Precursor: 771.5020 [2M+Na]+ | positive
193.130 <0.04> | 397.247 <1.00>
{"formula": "C22H34N2O3", "fragments": "397.247 C22H34N2NaO3+", "smiles": "CC(C)C(=O)N1CCC(NC(=O)c2cc(C(C)C)cc(C(C)C)c2O)CC1", "instrument": "Bruker timsTOF Pro 2", "collision_energy": "40 eV", "ccs": "286.0"}
